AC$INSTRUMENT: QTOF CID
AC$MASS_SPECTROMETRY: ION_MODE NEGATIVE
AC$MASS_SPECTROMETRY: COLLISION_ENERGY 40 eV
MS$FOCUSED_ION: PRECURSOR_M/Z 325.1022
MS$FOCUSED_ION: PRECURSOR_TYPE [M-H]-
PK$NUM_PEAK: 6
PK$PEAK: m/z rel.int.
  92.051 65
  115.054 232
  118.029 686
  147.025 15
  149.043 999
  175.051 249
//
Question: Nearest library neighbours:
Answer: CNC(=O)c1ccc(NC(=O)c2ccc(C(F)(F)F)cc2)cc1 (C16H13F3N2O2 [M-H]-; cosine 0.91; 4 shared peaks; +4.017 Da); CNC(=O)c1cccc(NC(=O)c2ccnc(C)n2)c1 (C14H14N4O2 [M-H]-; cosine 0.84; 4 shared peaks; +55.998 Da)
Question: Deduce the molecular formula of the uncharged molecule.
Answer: C18H18N2O2S
Question: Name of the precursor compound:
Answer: N-[3-(methylcarbamoyl)phenyl]-3,4-dihydro-1H-2-benzothiopyran-1-carboxamide
Question: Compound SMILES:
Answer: CNC(=O)c1cccc(NC(=O)C2SCCc3ccccc32)c1
